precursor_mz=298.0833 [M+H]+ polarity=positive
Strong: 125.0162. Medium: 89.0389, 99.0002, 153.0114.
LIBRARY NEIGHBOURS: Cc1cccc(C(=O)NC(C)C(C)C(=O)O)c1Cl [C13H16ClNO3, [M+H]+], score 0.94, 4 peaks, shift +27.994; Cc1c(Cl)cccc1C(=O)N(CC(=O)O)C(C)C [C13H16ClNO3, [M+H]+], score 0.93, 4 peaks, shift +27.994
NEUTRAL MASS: 297.0768
FORMULA: C14H16ClNO4
GROUPS: carboxylic acid, amide, benzene ring, morpholine, aryl chloride
SMILES: N1(C(=O)c2cccc(Cl)c2C)CCOC(CC(=O)O)C1
INSTRUMENT: Bruker timsTOF Pro 2
COLLISION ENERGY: 60 eV
CCS: 163.9
